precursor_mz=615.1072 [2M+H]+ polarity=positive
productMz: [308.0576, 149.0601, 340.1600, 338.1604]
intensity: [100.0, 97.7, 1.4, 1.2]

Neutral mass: 307.0490. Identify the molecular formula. C12H12F3NO3S. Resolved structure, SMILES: O=C(CSC(F)(F)F)NCc1ccc2c(c1)OCCO2. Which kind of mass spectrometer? Bruker timsTOF Pro 2. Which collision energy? 20 eV. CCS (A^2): 230.7.
